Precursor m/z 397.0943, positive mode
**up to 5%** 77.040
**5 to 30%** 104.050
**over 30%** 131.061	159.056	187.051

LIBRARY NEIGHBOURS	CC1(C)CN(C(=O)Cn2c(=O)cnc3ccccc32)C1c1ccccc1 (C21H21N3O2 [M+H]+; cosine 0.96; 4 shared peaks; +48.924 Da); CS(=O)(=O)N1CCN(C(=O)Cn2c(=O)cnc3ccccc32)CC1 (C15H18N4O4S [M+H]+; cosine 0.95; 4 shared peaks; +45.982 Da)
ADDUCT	[M+H]+
CANDIDATE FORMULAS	C17H15F3N4O2S (+0.6 ppm), C19H16ClF3N2O2 (+4.5 ppm), C13H19Cl2F5N4 (-9.3 ppm), C11H22FO12P (+9.4 ppm); 209 CHNOPSFCl formulas within 10 ppm
FORMULA	C17H15F3N4O2S
GROUPS	amide; benzene ring; thiazole; trifluoromethyl
SMILES	CCC(NC(=O)Cn1c(=O)cnc2ccccc21)c1nc(C(F)(F)F)cs1
INSTRUMENT	Bruker timsTOF Pro 2
COLLISION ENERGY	20/40/60 eV combined
CCS	180.5
